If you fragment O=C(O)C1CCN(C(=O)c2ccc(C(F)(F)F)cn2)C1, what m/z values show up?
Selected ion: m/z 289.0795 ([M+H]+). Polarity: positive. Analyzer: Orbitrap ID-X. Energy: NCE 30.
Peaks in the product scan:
strong (>30%): 192.027 164.032
medium (5-30%): 289.080 271.069 98.060
weak (<5%): 99.044 70.065
